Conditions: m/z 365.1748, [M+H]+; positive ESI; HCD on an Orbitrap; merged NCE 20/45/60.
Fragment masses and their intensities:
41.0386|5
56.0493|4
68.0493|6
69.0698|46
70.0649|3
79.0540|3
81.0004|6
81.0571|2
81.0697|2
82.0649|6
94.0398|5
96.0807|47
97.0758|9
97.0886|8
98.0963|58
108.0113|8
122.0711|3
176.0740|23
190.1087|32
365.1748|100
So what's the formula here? C16H24N6O2S. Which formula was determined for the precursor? C16H25N6O2S+. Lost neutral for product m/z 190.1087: C7H13NO2S. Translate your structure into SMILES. Cc1cc(C)n(-c2ccnc(NC3CCN(S(C)(=O)=O)CC3C)n2)n1.
